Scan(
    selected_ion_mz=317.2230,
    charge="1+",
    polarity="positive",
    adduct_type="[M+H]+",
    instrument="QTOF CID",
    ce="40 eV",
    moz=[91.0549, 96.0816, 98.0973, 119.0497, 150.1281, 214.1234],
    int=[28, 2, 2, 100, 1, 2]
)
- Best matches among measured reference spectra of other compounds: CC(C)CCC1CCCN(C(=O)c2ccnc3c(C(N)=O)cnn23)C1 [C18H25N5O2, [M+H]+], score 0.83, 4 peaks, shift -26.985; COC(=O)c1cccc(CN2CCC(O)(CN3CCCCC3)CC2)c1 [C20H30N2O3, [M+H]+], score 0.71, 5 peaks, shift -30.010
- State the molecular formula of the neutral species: C19H28N2O2
- Parent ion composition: C19H29N2O2+
- SMILES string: Cc1ccccc1C(=O)N1CCC(O)(CN2CCCCC2)CC1
